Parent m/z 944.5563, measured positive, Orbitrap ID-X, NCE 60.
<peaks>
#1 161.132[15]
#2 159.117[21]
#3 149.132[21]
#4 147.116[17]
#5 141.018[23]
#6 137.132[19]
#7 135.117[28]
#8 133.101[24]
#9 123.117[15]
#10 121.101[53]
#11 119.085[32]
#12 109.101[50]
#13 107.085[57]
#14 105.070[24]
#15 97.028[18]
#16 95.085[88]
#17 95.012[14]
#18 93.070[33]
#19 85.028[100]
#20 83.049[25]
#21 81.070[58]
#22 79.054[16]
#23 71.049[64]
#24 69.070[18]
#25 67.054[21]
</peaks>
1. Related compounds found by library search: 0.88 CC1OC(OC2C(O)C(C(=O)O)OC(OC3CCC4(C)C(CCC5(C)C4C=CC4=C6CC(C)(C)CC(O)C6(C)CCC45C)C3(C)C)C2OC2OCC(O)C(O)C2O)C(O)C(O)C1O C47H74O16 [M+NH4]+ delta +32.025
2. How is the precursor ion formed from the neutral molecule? [M+NH4]+
3. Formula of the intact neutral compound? C48H78O17
4. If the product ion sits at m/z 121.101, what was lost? C39H69NO17
5. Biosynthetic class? Terpenoids > Triterpenoids
6. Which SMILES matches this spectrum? CC1OC(OC2C(OC3C(OC4CCC5(C)C(CCC6(C)C5CC=C5C7CC(C)(C)CC(O)C7(C)CCC56C)C4(C)C)OC(C(=O)O)C(O)C3O)OC(CO)C(O)C2O)C(O)C(O)C1O
7. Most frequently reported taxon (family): Fabaceae
